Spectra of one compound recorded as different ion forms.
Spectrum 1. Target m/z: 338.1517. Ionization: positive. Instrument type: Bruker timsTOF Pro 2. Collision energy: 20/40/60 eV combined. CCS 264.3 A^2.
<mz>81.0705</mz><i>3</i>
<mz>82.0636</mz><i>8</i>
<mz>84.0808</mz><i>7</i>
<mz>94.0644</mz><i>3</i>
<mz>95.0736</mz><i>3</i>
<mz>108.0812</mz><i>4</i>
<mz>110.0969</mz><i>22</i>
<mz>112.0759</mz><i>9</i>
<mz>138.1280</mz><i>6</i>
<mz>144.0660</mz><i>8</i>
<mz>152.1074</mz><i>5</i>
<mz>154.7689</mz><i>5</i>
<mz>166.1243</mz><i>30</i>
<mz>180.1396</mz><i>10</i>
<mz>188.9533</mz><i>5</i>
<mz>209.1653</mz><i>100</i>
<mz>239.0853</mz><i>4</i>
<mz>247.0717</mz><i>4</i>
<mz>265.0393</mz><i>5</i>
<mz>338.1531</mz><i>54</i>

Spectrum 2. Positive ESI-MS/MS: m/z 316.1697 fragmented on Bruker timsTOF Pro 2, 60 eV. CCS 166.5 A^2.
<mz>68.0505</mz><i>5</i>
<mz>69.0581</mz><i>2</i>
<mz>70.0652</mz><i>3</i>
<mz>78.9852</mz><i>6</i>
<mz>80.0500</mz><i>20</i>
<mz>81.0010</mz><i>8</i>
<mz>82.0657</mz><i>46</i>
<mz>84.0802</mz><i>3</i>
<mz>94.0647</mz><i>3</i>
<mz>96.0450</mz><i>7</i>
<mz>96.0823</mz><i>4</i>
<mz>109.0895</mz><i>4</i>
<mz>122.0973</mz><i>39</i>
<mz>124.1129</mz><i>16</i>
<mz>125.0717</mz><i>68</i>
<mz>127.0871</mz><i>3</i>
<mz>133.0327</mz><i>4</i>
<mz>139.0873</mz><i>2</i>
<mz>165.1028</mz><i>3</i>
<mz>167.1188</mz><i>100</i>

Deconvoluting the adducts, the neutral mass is 315.1625 from 338.1517 as [M+Na]+, 315.1624 from 316.1697 as [M+H]+.
1. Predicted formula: C14H25N3O3S
2. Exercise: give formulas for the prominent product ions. from the [M+Na]+ precursor, 209.1653 C12H21N2O+; 166.1243 C10H16NO+; 112.0759 C6H10NO+; 110.0969 C7H12N+; 82.0636 C3H9NNa+
3. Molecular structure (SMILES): CS(=O)(=O)C1CCN(C(=O)NCC2CCN(C3CC3)C2)C1
